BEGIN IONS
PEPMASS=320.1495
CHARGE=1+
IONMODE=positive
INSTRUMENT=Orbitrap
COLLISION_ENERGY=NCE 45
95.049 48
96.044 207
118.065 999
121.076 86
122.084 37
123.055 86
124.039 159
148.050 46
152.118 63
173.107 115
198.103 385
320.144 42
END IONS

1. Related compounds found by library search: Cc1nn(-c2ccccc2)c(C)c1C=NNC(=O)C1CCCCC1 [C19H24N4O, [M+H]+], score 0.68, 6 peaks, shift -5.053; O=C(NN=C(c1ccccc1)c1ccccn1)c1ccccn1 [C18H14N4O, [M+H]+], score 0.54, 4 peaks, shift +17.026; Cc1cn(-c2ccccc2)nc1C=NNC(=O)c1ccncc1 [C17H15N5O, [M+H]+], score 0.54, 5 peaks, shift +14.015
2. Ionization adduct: [M+H]+
3. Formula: C18H17N5O
4. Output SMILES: O=C(NN=Cc1c(C)nn(-c2ccccc2)c1C)c1ccccn1
